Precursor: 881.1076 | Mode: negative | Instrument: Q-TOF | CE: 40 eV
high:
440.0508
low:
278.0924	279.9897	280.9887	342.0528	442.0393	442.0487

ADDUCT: [2M-H]-
NEUTRAL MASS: 441.0565
FORMULA: C19H15N5O4S2
RDBE: 15
